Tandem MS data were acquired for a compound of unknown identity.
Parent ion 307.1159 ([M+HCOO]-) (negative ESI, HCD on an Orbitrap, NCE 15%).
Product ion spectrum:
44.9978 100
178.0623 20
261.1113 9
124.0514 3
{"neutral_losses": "CH2O2 (formic acid from the adduct) to 261.1113", "formula": "C11H14N6O2", "groups": "alcohol; methoxy; pyrimidine", "smiles": "COc1ccnc(N2CC(O)(c3cnnn3C)C2)n1"}
